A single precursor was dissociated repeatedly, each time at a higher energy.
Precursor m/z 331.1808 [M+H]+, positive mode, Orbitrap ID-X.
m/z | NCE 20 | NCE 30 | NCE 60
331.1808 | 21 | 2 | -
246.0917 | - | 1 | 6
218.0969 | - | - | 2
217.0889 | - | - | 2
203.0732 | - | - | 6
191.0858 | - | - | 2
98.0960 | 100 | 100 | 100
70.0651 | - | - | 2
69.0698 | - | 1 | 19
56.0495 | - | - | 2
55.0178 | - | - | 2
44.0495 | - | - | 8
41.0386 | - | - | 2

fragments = 98.0960 C6H12N+, 69.0698 C5H9+
formula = C22H22N2O
smiles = CC1CCCN1CCc1cc2cc(-c3ccc(C#N)cc3)ccc2o1
